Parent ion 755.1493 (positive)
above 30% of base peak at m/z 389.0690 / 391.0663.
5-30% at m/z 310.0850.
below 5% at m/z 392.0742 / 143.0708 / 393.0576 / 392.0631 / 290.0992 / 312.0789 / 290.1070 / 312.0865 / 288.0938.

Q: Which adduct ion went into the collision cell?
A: [2M+Na]+
Q: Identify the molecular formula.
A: C17H19ClN2O3S
Q: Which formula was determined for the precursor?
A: C34H38Cl2N4NaO6S2+
Q: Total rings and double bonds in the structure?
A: 9
Q: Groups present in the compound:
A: amide, aniline nitrogen, sulfonamide, benzene ring, aryl chloride
Q: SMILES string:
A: Cc1ccc(N(CC(=O)Nc2ccc(Cl)cc2C)S(C)(=O)=O)cc1
Q: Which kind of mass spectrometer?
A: Bruker timsTOF Pro 2
Q: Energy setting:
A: 40 eV
Q: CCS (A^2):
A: 264.2
